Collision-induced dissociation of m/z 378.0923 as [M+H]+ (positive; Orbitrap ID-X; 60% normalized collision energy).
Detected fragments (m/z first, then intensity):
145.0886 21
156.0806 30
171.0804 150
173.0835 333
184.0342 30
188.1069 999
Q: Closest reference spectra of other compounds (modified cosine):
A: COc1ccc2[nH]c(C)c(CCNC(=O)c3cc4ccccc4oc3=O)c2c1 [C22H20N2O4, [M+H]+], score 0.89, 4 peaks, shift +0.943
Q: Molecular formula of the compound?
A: C19H20ClNO3S
Q: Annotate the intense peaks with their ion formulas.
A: 188.1069 C12H14NO+, 171.0804 C12H11O+, 156.0806 C11H10N+
Q: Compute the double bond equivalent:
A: 10
Q: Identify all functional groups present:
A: methoxy, aniline nitrogen, sulfonamide, benzene ring, aryl chloride
Q: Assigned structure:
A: COc1cccc2c1N(S(=O)(=O)c1ccc(Cl)cc1)C(C)(C)C=C2C
Q: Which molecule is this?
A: 1-[(4-chlorophenyl)sulfonyl]-2,2,4-trimethyl-1,2-dihydro-8-quinolinyl methyl ether
